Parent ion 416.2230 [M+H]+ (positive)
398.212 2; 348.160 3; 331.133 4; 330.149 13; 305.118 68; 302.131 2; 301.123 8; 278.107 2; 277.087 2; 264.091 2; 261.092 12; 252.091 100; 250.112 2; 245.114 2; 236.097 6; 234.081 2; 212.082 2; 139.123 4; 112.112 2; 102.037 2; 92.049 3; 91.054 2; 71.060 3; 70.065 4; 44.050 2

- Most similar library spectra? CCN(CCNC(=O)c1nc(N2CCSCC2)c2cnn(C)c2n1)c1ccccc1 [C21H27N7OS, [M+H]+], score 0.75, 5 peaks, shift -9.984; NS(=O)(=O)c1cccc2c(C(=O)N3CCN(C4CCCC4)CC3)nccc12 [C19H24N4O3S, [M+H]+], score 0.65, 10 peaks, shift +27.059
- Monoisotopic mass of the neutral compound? 415.2154
- Formulas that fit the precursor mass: C20H29N7OS (+0.7 ppm), C19H31ClFN5O2 (+1.7 ppm), C25H31F2NS (+2.9 ppm), C18H39FNO2PS2 (+3.2 ppm); 40 CHNOPSFCl formulas within 5 ppm
- Proposed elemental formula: C20H29N7OS
- What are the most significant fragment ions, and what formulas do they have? 331.133 C15H19N6OS+, 330.149 C15H20N7S+, 305.118 C13H17N6OS+, 301.123 C14H17N6S+, 261.092 C11H13N6S+, 236.097 C10H14N5S+, 139.123 C8H15N2+, 70.065 C4H8N+
- Which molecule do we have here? 4-[6-(4-CYCLOPENTYLPIPERAZINE-1-CARBONYL)-2-METHYL-2H-PYRAZOLO[3,4-D]PYRIMIDIN-4-YL]THIOMORPHOLINE
- Best-matching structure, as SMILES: Cn1cc2c(N3CCSCC3)nc(C(=O)N3CCN(C4CCCC4)CC3)nc2n1
- Instrument: Orbitrap ID-X
- Collision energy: NCE 60%
